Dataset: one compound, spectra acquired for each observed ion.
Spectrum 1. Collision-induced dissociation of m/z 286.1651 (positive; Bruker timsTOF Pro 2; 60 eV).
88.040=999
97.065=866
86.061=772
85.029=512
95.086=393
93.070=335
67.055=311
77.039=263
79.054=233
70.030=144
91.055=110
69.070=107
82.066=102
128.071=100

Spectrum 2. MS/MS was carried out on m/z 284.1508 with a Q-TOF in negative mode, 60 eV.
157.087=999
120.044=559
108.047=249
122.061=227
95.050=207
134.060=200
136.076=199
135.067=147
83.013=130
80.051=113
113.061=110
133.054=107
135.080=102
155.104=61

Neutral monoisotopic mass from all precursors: 285.1578 from 286.1651 as [M+H]+, 285.1581 from 284.1508 as [M-H]-.
1. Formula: C14H23NO5
2. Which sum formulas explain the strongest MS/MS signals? from the [M-H]- precursor, 157.087 C8H13O3-, 122.061 C7H8NO-, 108.047 C6H6NO-, 95.050 C6H7O-, 83.013 C4H3O2-
3. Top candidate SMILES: CC1OC(C)C(C(=O)N2CCOC(CC(=O)O)C2)C1C
